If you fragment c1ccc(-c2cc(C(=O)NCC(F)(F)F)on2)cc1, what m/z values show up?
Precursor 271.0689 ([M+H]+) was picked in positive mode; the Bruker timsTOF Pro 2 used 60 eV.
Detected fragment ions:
over 30%: [77.039 89.039 106.011 116.051]
5 to 30%: [83.010 91.055 103.056 104.050 110.021]
up to 5%: [68.997 76.021 102.049]
CCS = 159.1
